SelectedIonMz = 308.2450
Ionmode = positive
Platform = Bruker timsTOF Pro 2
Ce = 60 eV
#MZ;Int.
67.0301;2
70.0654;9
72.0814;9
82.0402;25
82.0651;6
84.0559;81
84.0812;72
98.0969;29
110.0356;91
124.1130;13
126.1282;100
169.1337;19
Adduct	[M+H]+
Formula	C16H29N5O
Smiles	CCCN1CCC(NC(=O)Nc2ccnn2C(C)CC)CC1
